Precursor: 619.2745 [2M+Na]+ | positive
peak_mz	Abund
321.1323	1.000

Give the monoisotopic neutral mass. 298.1430. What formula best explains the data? C16H18N4O2. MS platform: Bruker timsTOF Pro 2. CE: 40 eV. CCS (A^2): 241.4.
